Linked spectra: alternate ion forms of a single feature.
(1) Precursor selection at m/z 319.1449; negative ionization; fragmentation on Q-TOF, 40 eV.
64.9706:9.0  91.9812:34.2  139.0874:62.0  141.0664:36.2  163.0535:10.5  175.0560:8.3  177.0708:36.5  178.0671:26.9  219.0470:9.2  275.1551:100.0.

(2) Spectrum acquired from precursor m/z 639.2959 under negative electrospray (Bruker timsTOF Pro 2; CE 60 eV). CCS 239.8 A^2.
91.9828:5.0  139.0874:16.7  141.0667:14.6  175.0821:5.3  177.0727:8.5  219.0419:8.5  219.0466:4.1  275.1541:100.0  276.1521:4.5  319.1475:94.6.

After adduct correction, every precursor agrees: 320.1522 from 319.1449 as [M-H]-, 320.1516 from 639.2959 as [2M-H]-.
Question: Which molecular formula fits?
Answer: C12H24N4O4S
Question: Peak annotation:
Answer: from the [M-H]- precursor, 275.1551 C11H23N4O2S-, 177.0708 C6H13N2O2S-, 141.0664 C6H9N2O2-, 139.0874 C7H11N2O-, 91.9812 CH2NO2S-
Question: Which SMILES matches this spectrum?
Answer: CC(C(=O)O)N1CCN(S(=O)(=O)N2CCN(C)CC2)CC1
